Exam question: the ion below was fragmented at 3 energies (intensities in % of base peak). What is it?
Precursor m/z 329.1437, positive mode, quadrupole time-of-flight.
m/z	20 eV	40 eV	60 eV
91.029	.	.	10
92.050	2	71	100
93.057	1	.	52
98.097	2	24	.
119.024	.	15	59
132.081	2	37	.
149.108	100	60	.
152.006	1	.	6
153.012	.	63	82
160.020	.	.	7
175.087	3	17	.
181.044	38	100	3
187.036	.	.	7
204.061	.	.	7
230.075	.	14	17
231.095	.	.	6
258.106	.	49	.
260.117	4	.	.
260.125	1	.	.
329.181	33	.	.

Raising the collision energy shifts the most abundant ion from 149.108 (C9H13N2+) to 92.050 (C6H6N+).
{"adduct": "[M+H]+", "fragments": "181.044 C8H9N2OS+; 175.087 C10H11N2O+; 153.012 C6H5N2OS+; 149.108 C9H13N2+; 132.081 C9H10N+; 119.024 C6H3N2O+; 93.057 C6H7N+; 92.050 C6H6N+", "formula": "C17H20N4OS", "smiles": "C(=O)(Nc1ccc(SCC)nc1)N(Cc1ccccn1)C1CC1"}
